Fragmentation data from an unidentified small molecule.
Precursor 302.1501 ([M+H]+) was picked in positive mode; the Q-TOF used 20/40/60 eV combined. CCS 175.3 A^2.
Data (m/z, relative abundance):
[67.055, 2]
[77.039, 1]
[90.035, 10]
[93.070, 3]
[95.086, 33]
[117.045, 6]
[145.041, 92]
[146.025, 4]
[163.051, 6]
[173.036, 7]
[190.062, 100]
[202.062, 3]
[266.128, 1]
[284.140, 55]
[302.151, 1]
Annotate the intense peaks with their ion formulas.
284.140 C16H18N3O2+; 190.062 C9H8N3O2+; 145.041 C8H5N2O+
Which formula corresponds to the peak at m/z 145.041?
C8H5N2O+
Which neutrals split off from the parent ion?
H2O (water) to 284.140
Which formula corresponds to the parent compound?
C16H19N3O3
Unsaturation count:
9
Compound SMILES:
O=C(NCC1(O)CCCCC1)c1nc2ccccc2c(=O)[nH]1
